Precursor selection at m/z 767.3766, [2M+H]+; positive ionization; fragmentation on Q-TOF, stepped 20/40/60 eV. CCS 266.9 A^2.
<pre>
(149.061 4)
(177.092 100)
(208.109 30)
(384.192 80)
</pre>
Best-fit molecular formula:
C21H25N3O4
Give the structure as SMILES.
C1COc2ccc(OCC)cc2C1NC(=O)c1c[nH]c(C(=O)N2CCCC2)c1
